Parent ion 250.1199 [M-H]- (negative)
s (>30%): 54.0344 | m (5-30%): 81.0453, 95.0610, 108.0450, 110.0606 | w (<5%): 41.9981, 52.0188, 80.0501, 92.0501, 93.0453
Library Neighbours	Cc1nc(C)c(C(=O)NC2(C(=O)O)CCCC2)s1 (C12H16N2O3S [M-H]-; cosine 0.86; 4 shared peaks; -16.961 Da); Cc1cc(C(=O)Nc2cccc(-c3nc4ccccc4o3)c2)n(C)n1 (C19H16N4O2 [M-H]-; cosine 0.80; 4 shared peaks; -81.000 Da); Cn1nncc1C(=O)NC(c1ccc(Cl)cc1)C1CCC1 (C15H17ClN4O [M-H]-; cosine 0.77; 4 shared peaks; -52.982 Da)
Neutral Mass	251.1270
Candidate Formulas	C12H17N3O3 (+0.7 ppm), C10H19F2N3S (+1.6 ppm), C9H18FN3O4 (-3.8 ppm), C7H18ClN7O (+4.1 ppm)
Formula	C12H17N3O3
Precursor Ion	C12H16N3O3-
Fragments	110.0606 C6H8NO-, 108.0450 C6H6NO-, 95.0610 C5H7N2-, 81.0453 C4H5N2-, 54.0344 C3H4N-
Rdbe	6
Smiles	Cc1cc(C(=O)N2CCCCC2C(=O)O)n(C)n1
Instrument	Orbitrap ID-X
Collision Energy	60% (normalized)
